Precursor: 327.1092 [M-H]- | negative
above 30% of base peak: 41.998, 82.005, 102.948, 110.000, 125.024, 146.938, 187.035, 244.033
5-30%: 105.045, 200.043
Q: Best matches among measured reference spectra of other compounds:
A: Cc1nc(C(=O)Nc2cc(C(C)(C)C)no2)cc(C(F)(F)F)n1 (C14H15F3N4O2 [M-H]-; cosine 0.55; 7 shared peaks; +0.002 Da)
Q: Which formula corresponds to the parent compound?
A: C16H16N4O4
Q: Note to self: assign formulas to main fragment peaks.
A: 41.998 CNO-
Q: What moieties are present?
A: amide; methoxy; pyridine
Q: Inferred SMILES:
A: COc1coc(C(=O)NCCCc2nnc3ccccn23)cc1=O
Q: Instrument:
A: Orbitrap ID-X
Q: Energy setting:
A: NCE 45%
